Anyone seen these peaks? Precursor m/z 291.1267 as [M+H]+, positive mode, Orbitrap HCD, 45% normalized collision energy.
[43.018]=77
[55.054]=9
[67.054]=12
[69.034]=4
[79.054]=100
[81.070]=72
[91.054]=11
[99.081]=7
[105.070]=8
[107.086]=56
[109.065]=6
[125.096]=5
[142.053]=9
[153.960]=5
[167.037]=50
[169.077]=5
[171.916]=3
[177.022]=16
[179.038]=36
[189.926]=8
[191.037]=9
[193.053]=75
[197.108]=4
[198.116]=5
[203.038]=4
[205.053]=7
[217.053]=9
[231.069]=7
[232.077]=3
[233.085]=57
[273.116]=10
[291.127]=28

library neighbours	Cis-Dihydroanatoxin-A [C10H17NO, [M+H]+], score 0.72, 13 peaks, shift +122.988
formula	C16H19ClN2O
fragments	233.085 C13H14ClN2+; 193.053 C10H10ClN2+; 179.038 C9H8ClN2+; 167.037 C8H8ClN2+; 107.086 C8H11+; 81.070 C6H9+; 79.054 C6H7+; 43.018 C2H3O+
smiles	c1cc(C#N)c(Cl)c(C)c1N1C2CCC1CC(C)(O)C2
